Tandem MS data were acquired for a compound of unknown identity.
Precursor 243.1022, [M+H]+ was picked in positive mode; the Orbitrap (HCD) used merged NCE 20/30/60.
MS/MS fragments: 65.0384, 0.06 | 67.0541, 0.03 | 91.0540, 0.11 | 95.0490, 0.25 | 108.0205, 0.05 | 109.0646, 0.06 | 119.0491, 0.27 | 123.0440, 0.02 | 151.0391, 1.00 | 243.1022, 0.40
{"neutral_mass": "242.0943", "fragments": "151.0391 C8H7O3+, 119.0491 C8H7O+, 95.0490 C6H7O+", "formula": "C15H14O3", "rdbe": "9", "class": "Benzenoids > Benzene and substituted derivatives > Benzophenones", "smiles": "COc1ccc(C(=O)c2ccc(C)cc2)c(O)c1", "name": "Mexenone"}
